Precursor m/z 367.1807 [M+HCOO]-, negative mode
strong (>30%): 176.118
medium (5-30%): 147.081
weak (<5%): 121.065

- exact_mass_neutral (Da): 322.1827
- Elemental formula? C16H26N4OS
- Report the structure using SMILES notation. C1CCN(c2ccc(NC(=O)NC(CC)CSC)c(C)n2)C1
- MS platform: Bruker timsTOF Pro 2
- Which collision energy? 40 eV
- CCS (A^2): 199.4
